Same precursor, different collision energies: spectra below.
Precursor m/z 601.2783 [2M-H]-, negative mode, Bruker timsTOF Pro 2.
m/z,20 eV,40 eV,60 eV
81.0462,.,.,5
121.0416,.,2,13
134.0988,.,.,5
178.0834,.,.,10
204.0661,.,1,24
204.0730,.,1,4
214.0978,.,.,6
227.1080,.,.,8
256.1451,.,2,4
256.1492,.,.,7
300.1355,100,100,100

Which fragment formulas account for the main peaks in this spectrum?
300.1355 C16H18N3O3-, 204.0661 C11H10NO3-, 121.0416 C6H5N2O-
Composition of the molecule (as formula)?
C16H19N3O3
Output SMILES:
Cc1cnn(CC(=O)Nc2ccc(CC(C)C(=O)O)cc2)c1
